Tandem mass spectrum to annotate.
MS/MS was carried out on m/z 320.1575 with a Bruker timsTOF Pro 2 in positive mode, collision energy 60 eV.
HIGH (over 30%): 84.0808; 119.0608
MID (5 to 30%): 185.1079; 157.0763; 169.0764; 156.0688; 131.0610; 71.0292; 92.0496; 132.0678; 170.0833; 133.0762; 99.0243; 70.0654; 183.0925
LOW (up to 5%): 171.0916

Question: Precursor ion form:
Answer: [M+H]+
Question: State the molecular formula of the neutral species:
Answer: C17H19F2N3O
Question: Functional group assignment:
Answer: amide; benzene ring; piperidine; imidazole
Question: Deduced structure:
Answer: CC1C(C(=O)N2CCCCC2c2nc3ccccc3[nH]2)C1(F)F
